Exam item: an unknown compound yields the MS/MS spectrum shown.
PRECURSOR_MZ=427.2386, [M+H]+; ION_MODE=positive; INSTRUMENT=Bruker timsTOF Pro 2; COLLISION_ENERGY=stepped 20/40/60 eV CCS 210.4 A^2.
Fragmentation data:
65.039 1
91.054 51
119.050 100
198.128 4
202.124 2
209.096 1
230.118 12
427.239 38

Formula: C28H30N2O2
Smiles: Cc1cccc(N(Cc2ccccc2)C(=O)C2CCN(C(=O)c3ccccc3C)CC2)c1
